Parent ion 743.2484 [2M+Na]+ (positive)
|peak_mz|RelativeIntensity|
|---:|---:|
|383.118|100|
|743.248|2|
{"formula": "C19H18F2N2O3", "instrument": "Bruker timsTOF Pro 2", "collision_energy": "20/40/60 eV combined", "ccs": "254.6"}
